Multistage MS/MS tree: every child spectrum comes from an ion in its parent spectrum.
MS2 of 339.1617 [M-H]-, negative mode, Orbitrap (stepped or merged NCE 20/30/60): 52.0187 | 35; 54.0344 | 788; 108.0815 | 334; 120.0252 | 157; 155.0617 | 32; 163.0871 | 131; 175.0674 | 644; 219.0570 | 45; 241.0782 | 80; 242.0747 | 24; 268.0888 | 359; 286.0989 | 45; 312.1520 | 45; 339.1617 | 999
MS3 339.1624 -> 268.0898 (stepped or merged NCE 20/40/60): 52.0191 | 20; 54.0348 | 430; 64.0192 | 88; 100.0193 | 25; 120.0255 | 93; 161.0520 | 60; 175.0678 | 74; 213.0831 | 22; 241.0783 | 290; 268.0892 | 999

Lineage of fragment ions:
C19H20FN4O- -(C4H9N)-> C15H11FN3O-
Composition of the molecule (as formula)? C19H21FN4O
Molecular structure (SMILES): n1(C)nc(-c2ccc(F)cc2)cc1C(=O)NCC#CCN1CCCC1
